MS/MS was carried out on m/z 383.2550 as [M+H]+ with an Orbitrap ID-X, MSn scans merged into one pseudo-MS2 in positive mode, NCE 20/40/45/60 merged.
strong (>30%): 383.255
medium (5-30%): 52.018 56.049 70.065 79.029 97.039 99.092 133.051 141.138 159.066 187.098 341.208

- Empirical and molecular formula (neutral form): C21H30N6O
- Suggested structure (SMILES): CC(C)N1CCN(CC#CCOC2CCN(c3nccnc3C#N)CC2)CC1
